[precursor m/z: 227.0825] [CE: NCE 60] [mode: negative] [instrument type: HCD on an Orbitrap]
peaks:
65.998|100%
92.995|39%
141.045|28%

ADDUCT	[M-H]-
FORMULA	C13H12N2O2
PRECURSOR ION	C13H11N2O2-
FRAGMENTS	141.045 C9H5N2-
GROUPS	carboxylic acid; benzene ring; pyrazole
SMILES	O=C(O)c1cnn(-c2ccccc2)c1C1CC1
